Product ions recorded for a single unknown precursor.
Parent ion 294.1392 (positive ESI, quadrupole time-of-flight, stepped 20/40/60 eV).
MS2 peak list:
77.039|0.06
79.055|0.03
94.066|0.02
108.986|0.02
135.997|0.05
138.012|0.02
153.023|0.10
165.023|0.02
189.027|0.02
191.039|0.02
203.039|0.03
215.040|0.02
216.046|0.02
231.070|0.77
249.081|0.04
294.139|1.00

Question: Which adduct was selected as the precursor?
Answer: [M+H]+
Question: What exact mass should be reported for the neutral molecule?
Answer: 293.1310
Question: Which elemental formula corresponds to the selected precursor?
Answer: C13H20N5OS+
Question: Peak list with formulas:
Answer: 231.070 C11H11N4S+; 153.023 C5H5N4S+; 135.997 C5H2N3S+
Question: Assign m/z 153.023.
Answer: C5H5N4S+
Question: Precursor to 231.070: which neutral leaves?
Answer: C2H9NO
Question: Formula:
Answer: C13H19N5OS
Question: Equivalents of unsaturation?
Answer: 7
Question: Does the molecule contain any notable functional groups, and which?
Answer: alcohol; tertiary amine; aniline nitrogen; piperidine; thiazole; pyrimidine
Question: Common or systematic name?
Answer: 3-[(dimethylamino)methyl]-1-{[1,3]thiazolo[5,4-d]pyrimidin-7-yl}piperidin-3-ol
Question: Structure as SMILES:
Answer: CN(C)CC1(O)CCCN(c2ncnc3scnc23)C1
